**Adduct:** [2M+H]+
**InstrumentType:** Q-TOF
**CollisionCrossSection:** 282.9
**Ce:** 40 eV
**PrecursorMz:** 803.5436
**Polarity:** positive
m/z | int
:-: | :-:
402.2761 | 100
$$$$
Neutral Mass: 401.2678
Formula: C23H35N3O3
Fragments: 402.2761 C23H36N3O3+
